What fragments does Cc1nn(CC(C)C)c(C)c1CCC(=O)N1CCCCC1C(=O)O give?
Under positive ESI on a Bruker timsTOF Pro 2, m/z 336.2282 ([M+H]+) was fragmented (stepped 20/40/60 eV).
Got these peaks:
# +++, over 30%
109.077 [C6H9N2+], 165.139 [C10H17N2+], 225.160, 336.229 [C18H30N3O3+]
# ++, 5 to 30%
84.081 [C5H10N+], 130.087 [C6H12NO2+], 169.098, 207.150 [C12H19N2O+]
# +, up to 5%
151.087 [C8H11N2O+]
CCS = 179.4
